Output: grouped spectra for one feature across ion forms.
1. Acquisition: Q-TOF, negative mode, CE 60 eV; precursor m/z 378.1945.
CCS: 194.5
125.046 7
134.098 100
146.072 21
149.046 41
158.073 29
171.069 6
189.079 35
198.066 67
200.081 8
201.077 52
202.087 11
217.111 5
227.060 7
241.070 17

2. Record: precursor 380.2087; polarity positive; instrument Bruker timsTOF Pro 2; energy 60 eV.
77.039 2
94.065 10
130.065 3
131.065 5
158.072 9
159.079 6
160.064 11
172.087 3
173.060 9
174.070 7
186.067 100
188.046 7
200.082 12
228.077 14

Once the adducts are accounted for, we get 379.2018 from 378.1945 as [M-H]-, 379.2014 from 380.2087 as [M+H]+.
Q: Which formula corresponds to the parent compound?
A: C21H25N5O2
Q: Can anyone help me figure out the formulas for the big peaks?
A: from the [M+H]+ precursor, 228.077 C12H10N3O2+, 200.082 C11H10N3O+, 186.067 C10H8N3O+, 158.072 C9H8N3+
Q: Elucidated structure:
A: CCc1cccc(C)c1NC(=O)CCc1c(C)nc2c(C(N)=O)cnn2c1C
